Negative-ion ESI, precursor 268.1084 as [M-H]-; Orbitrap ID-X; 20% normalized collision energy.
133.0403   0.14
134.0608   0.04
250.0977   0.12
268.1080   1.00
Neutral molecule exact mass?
269.1164
Composition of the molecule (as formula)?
C15H15N3O2
Assigned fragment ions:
250.0977 C15H12N3O-; 134.0608 C8H8NO-; 133.0403 C7H5N2O-
Neutral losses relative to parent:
H2O (water) to 250.0977
Likely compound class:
Anilides
Name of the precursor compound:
Tacedinaline
Inferred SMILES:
CC(=O)Nc1ccc(C(=O)Nc2ccccc2N)cc1
